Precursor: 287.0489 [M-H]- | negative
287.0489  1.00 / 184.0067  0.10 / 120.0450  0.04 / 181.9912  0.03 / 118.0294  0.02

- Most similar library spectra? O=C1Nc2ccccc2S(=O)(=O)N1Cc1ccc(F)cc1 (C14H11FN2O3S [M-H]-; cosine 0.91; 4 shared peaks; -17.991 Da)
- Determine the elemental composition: C14H12N2O3S
- Molecular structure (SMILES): O=C1Nc2ccccc2S(=O)(=O)N1Cc1ccccc1
- MS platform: Orbitrap ID-X
- CE: NCE 20
